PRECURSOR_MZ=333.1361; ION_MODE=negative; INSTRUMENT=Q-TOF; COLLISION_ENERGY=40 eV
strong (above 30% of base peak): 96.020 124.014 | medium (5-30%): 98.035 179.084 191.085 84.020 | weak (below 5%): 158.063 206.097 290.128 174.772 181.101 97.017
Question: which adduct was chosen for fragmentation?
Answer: [M-H]-
Question: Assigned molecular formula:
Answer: C19H18N4O2
Question: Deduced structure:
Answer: O=C(Cn1cn[nH]c1=O)N1Cc2ccccc2C(c2ccccc2)C1
